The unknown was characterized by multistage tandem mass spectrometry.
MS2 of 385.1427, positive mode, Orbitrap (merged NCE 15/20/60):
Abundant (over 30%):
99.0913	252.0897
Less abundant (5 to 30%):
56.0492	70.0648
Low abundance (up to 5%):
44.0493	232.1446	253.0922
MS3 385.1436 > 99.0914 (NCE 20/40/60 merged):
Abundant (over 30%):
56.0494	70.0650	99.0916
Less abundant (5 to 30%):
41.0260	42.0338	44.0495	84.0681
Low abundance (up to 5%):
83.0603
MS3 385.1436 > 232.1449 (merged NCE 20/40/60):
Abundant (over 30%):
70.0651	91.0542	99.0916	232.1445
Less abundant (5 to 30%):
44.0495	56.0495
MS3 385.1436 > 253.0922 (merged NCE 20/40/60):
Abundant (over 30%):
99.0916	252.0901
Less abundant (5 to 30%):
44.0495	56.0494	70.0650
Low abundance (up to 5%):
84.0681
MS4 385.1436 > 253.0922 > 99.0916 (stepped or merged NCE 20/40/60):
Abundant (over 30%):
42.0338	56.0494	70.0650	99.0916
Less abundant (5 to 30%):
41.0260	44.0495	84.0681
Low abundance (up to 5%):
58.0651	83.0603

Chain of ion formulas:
C20H22ClN4O2+ -(C15H11ClN2O2)-> C5H11N2+
C20H22ClN4O2+ -(C7H4ClNO)-> C13H18N3O+
{"adduct": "[M+H]+", "formula": "C20H21ClN4O2", "smiles": "O=C(NCc1ccccc1)N1CCN(Cc2nc3cc(Cl)ccc3o2)CC1"}
